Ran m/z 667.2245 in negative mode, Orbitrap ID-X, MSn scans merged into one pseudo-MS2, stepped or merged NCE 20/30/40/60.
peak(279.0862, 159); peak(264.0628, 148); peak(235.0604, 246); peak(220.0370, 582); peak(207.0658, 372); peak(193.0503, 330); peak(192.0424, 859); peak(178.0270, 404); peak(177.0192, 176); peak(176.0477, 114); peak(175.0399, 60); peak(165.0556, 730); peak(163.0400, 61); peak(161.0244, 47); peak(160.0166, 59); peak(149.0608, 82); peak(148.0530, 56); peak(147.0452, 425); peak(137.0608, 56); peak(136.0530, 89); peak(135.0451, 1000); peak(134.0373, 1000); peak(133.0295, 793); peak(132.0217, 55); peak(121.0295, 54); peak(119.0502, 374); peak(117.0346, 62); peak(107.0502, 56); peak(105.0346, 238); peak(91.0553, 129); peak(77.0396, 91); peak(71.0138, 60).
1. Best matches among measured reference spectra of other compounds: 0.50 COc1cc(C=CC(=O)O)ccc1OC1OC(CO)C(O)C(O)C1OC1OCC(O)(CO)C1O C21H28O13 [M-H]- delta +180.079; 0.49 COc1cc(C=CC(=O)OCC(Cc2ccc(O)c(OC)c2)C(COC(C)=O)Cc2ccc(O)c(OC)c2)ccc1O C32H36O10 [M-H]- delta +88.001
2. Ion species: [M-H]-
3. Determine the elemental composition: C31H40O16
4. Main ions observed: 192.0424 C10H8O4-; 135.0451 C8H7O2-; 134.0373 C8H6O2-
5. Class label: Terpene glycosides
6. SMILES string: COc1ccc(C=CC(=O)OC2C(C)OC(OC3C=C(CO)C4C(OC5OC(CO)C(O)C(O)C5O)OC=CC34)C(O)C2O)cc1O
7. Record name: Scropheanoside I
